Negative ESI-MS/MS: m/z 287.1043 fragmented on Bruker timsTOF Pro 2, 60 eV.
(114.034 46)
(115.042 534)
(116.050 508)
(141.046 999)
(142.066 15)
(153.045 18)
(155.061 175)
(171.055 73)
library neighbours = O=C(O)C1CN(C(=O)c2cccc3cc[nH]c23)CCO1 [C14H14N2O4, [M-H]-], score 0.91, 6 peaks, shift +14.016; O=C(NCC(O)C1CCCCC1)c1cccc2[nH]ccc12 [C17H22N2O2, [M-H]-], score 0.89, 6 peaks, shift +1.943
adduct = [M-H]-
neutral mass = 288.1110
formula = C15H16N2O4
fragments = 141.046 C9H5N2-; 116.050 C8H6N-; 115.042 C8H5N-
smiles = O=C(O)CC1COCCN1C(=O)c1cccc2[nH]ccc12
